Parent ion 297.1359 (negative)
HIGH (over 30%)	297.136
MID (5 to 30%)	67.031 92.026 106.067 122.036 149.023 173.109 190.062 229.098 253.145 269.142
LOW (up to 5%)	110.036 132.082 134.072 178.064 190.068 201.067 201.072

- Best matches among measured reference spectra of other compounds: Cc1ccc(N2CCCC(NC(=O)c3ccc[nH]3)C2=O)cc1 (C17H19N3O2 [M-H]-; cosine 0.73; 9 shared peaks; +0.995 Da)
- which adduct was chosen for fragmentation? [M-H]-
- Formula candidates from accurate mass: C16H18N4O2 (+0.7 ppm), C13H22ClF3N2 (+2.7 ppm), C14H23N2O3P (-4.9 ppm), C11H18F4N4O (+5.0 ppm), C11H24FN2O4P (-8.7 ppm); 29 CHNOPSFCl formulas within 10 ppm
- MolecularFormula: C16H18N4O2
- Neutral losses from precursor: CO (carbon monoxide) to 269.142
- Compute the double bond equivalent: 10
- Write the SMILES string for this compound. c1cc(C(=O)NC2CCCN(c3ccc(C)cc3)C2=O)n[nH]1
- Instrument: Bruker timsTOF Pro 2
- Collision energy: 20/40/60 eV combined
- CCS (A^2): 180.5
